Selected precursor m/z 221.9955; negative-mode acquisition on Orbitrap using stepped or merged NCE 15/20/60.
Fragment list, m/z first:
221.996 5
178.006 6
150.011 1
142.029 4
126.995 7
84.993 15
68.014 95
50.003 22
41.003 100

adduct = [M-H]-
formula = C10H6ClNO3
smiles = O=C(O)c1conc1-c1ccc(Cl)cc1
